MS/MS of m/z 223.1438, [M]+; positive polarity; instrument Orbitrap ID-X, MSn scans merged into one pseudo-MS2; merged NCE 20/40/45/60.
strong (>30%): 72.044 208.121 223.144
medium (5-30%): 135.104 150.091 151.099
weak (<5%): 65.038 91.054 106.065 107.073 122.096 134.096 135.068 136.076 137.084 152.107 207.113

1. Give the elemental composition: C12H19N2O2+
2. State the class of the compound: Benzene and substituted derivatives / Phenoxy compounds
3. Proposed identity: Neostigmine
4. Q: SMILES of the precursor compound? CN(C)C(=O)Oc1cccc([N+](C)(C)C)c1
